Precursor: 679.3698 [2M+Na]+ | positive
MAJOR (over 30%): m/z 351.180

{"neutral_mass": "328.1899", "formula": "C18H24N4O2", "instrument": "Bruker timsTOF Pro 2", "collision_energy": "40 eV", "ccs": "261.0"}
